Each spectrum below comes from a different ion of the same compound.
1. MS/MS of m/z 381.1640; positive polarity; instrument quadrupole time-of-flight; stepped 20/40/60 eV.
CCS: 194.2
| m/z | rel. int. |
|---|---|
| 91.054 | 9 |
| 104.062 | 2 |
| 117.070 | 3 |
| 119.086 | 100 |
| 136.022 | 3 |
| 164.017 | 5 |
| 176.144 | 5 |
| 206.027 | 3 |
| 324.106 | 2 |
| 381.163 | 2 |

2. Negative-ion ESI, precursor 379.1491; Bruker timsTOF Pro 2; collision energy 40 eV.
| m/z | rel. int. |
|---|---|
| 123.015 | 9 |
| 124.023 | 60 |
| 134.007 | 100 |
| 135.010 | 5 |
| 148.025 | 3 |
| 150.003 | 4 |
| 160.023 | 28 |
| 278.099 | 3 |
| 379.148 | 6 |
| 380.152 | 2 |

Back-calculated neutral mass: 380.1567 from 381.1640 as [M+H]+, 380.1564 from 379.1491 as [M-H]-.
FORMULA: C22H24N2O2S
FRAGMENTS: from the [M+H]+ precursor, 206.027 C10H8NO2S+; 176.144 C12H18N+; 164.017 C8H6NOS+; 119.086 C9H11+; 91.054 C7H7+
SMILES: Cc1ccc(CN(C(=O)CC2Sc3ccccc3NC2=O)C2CC2)cc1C
NAME: N-cyclopropyl-N-[(3,4-dimethylphenyl)methyl]-2-(3-oxo-3,4-dihydro-2H-1,4-benzothiazin-2-yl)acetamide
